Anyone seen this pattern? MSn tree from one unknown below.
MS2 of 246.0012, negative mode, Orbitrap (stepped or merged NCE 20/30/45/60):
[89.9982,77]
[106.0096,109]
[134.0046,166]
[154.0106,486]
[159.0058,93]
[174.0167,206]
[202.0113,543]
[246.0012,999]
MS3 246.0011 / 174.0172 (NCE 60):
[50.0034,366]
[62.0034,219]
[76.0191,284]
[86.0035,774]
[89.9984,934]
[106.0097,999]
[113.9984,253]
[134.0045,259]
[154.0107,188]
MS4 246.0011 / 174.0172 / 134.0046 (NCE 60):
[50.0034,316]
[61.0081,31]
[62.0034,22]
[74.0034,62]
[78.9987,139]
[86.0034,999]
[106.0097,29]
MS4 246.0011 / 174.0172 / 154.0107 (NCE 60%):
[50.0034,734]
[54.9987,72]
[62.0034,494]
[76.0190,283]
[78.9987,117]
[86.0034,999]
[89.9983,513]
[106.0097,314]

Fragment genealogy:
C9H3F3NO4-, minus C2O3 gives C7H3F3NO-, minus F2H2 gives C7HFNO-
C9H3F3NO4-, minus C2O3 gives C7H3F3NO-, minus FH gives C7H2F2NO-
Ionized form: [M-H]-. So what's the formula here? C9H4F3NO4. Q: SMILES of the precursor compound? O=C(O)c1cc2c(C(F)(F)F)cc(=O)[nH]c2o1.
